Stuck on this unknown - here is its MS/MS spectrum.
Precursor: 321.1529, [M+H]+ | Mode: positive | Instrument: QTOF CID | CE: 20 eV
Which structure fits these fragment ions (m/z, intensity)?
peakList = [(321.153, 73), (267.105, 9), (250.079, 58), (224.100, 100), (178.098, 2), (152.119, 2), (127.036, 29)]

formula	C16H18F2N4O
smiles	Cc1cnn(Cc2cc(F)ccc2F)c1NC(=O)NCC1CC1
